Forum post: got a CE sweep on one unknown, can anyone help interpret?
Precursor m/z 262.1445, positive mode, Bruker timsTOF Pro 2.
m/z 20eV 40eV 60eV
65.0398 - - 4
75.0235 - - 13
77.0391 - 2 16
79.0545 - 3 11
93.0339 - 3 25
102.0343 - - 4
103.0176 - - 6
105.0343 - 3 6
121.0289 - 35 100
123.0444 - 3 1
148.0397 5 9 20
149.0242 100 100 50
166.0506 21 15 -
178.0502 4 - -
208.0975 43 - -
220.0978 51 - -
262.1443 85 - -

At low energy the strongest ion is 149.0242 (C8H5O3+), but at high energy 121.0289 (C7H5O2+) outgrows it.
{"adduct": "[M+H]+", "formula": "C15H19NO3", "smiles": "C1CCC1N(C(=O)c1cccc(C(=O)O)c1)C(C)C", "name": "3-[cyclobutyl(propan-2-yl)carbamoyl]benzoic acid"}
